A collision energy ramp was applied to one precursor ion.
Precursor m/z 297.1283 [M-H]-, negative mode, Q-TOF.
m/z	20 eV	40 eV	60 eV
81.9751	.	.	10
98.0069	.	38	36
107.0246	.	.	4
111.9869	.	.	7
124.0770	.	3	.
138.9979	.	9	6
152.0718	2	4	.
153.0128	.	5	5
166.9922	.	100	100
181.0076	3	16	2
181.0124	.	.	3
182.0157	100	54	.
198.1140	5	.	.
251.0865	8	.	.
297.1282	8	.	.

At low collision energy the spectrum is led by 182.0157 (C7H6N2O2S-); at high energy, 166.9922 (C6H3N2O2S-) takes over.
What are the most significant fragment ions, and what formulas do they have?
182.0157 C7H6N2O2S-, 181.0076 C7H5N2O2S-, 166.9922 C6H3N2O2S-, 98.0069 C4H4NS-
What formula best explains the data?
C14H22N2O3S
Report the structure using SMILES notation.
CCOC1CC(O)(CNC(=O)c2csnc2C)C1(C)C
